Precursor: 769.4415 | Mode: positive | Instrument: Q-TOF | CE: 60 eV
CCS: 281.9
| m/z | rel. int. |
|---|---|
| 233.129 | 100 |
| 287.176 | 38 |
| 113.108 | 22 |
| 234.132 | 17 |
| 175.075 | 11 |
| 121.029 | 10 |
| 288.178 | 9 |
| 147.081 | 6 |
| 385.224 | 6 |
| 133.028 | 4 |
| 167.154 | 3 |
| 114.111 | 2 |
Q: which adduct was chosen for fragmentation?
[2M+H]+
Neutral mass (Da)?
384.2161
Empirical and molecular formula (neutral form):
C21H28N4O3
Which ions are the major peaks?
287.176 C17H23N2O2+, 233.129 C13H17N2O2+, 175.075 C11H11O2+, 121.029 C7H5O2+, 113.108 C6H13N2+
Compute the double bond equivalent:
10
What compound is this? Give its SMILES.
CCc1noc(C(C)N2CCN(C(=O)c3ccccc3OCC3CC3)CC2)n1
